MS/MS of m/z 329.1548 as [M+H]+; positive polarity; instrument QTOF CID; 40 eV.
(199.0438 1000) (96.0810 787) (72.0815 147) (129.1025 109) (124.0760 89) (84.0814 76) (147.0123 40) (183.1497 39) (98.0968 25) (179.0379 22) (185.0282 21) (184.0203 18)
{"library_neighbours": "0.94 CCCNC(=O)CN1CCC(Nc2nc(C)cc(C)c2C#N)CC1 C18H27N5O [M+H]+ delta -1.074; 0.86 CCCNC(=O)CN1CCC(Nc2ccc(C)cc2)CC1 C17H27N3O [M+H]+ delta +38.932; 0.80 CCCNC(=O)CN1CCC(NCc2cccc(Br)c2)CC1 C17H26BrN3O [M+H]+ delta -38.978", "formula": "C15H22ClFN4O", "smiles": "CCCNC(=O)CN1CCC(Nc2ncc(Cl)cc2F)CC1"}
